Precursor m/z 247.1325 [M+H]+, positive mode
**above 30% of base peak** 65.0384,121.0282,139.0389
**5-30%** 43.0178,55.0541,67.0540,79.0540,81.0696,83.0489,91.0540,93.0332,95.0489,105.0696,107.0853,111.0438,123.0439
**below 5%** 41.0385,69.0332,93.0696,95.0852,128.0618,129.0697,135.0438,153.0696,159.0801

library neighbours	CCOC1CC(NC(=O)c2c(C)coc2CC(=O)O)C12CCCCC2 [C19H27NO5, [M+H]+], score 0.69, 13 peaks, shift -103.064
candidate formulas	C15H18O3 (-1.5 ppm), C10H19ClN4O (+2.0 ppm), C9H19N4O2P (+2.7 ppm), C8H18N6OS (-4.3 ppm), C8H15FN6O2 (+4.8 ppm); 7 CHNOPSFCl formulas within 5 ppm
formula	C15H18O3
np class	Terpenoids; Sesquiterpenoids; Germacrane sesquiterpenoids
smiles	c1(C)coc2c1C(=O)C1OC1(C)CCC=C(C)C2
name	Zederone
instrument	Orbitrap ID-X
collision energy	60% (normalized)
